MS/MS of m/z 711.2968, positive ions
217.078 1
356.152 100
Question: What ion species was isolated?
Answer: [2M+H]+
Question: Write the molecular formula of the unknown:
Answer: C18H18FN5O2
Question: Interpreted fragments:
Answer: 356.152 C18H19FN5O2+
Question: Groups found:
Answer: amide; benzene ring; pyrazole; aryl fluoride
Question: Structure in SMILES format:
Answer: Cc1cc(C)n(-c2ccc(C(=O)NCc3nnc(C4CC4)o3)cc2F)n1
Question: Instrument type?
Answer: Bruker timsTOF Pro 2
Question: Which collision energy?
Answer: 20 eV
Question: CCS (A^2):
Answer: 261.4
